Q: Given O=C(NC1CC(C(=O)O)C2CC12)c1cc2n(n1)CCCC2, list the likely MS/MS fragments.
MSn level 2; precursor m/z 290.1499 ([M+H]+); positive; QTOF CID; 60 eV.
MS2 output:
#mass/charge,Relative intensity %
149.0717,100
77.0389,29
79.0546,19
91.0549,7
79.0182,7
